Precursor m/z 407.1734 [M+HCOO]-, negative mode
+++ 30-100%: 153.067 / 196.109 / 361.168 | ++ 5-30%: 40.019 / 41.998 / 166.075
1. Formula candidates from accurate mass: C18H23FN4O3 (-0.6 ppm), C15H27ClF4N2O (+1.1 ppm), C18H26ClF3N2 (+4.2 ppm); 33 CHNOPSFCl formulas within 5 ppm
2. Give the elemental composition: C18H23FN4O3
3. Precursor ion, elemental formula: C19H24FN4O5-
4. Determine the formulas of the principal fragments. 361.168 C18H22FN4O3-, 196.109 C9H14N3O2-, 166.075 C8H10N2O2-, 153.067 C7H9N2O2-, 41.998 CNO-, 40.019 C2H2N-
5. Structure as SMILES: CCc1ccc(NC(=O)N2CCC3(C2)NC(=O)N(C(C)C)C3=O)cc1F
6. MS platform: Orbitrap ID-X, MSn scans merged into one pseudo-MS2
7. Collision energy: stepped or merged NCE 15/20/40/60
